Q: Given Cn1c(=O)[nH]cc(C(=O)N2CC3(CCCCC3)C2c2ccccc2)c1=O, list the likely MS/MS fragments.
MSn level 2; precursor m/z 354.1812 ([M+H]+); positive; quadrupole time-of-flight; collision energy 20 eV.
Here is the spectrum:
mz,intensity
117.070,3
153.030,35
170.056,11
182.057,100
185.133,10
354.181,9
